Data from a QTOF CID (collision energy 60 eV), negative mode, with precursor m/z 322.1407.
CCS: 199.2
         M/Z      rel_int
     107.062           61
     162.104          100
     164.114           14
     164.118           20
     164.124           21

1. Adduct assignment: [M-H]-
2. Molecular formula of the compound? C15H21N3O5
3. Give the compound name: 4-methyl-2-{1-[(oxolan-3-yloxy)carbonyl]piperidin-4-yl}-1H-imidazole-5-carboxylic acid
4. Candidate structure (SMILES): OC(=O)c1[nH]c(C2CCN(C(=O)OC3CCOC3)CC2)nc1C
